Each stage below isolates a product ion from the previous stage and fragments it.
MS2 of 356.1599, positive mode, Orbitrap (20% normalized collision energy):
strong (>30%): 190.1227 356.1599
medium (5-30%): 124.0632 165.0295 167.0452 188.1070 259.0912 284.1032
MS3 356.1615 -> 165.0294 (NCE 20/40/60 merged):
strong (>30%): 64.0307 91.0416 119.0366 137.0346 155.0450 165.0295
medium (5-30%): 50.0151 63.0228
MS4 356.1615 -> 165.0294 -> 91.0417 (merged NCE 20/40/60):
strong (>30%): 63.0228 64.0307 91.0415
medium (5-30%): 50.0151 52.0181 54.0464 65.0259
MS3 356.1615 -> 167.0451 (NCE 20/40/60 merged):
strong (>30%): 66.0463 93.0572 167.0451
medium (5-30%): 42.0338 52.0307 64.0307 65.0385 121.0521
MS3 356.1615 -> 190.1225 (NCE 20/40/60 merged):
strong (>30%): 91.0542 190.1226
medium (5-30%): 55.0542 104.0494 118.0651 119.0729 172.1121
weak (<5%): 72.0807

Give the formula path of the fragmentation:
C19H22N3O4+ -(C12H17NO)-> C7H5N2O3+ -(CNO3)-> C6H5N+
C19H22N3O4+ -(C12H15NO)-> C7H7N2O3+
C19H22N3O4+ -(C7H6N2O3)-> C12H16NO+
Adduct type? [M+H]+. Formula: C19H21N3O4. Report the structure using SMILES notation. Cc1ncc([N+](=O)[O-])cc1C(=O)N1CC(c2ccccc2)OCC1(C)C.
